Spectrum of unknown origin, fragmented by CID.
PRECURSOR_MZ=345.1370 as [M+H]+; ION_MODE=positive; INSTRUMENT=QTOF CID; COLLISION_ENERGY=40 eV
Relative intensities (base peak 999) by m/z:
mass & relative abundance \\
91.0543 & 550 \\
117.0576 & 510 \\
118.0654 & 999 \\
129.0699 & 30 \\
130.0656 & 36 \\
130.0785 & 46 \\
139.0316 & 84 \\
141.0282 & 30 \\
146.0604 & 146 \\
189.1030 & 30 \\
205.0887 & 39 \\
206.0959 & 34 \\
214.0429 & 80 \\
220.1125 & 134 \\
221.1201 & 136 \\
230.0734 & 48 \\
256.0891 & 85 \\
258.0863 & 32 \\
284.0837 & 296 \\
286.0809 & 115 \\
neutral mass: 344.1292
precursor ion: C19H22ClN2O2+
formula: C19H21ClN2O2
rdbe: 10
groups: amide, alcohol, aniline nitrogen, benzene ring, aryl chloride
smiles: O=C(NCCO)c1cccc(NC2CC(c3ccccc3Cl)C2)c1
